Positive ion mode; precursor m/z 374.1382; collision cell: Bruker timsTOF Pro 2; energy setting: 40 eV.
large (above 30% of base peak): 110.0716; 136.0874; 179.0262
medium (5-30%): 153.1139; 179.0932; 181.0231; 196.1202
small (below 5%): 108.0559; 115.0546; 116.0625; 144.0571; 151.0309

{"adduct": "[M+H]+", "neutral_mass": "373.1306", "formula": "C18H20ClN5O2", "fragments": "196.1202 C8H14N5O+, 179.0932 C8H11N4O+, 179.0262 C10H8ClO+, 153.1139 C7H13N4+, 136.0874 C7H10N3+, 116.0625 C9H8+, 110.0716 C5H8N3+", "groups": "urea, benzene ring, furan, aryl chloride", "smiles": "CC(NC(=O)NC(C)c1nnc2n1CCC2)c1cc2cc(Cl)ccc2o1"}
